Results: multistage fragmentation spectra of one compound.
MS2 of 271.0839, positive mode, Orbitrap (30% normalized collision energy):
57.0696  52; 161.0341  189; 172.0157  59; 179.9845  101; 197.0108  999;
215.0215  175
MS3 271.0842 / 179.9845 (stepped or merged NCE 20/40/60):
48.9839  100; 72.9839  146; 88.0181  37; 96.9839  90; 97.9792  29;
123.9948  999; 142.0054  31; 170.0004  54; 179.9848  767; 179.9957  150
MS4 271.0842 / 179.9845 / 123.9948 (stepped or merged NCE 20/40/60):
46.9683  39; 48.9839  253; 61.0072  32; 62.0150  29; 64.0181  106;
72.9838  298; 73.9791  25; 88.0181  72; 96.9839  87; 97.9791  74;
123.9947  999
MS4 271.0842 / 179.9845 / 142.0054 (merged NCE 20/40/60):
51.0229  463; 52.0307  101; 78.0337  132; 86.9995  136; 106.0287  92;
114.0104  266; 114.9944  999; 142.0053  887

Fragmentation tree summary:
C12H16ClN2O3+, minus C4H13NO gives C8H3ClNO2+, minus C2O2 gives C6H3ClN+
ADDUCT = [M+H]+
FORMULA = C12H15ClN2O3
SMILES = CC(C)(C)NC(=O)Nc1cc(C(=O)O)ccc1Cl
